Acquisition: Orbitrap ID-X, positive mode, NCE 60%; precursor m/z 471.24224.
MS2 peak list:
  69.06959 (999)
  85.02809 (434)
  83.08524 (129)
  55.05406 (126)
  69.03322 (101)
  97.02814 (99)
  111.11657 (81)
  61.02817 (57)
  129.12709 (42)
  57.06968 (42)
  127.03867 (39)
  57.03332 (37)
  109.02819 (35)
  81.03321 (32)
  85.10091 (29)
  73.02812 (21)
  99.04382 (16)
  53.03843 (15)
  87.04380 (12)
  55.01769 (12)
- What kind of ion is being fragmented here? [M+H]+
- Which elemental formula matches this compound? C20H38O12
- Connectivity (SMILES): CC(C)CCC(O)CCOC1OC(CO)C(O)C(O)C1OC1OC(CO)C(O)C(O)C1O
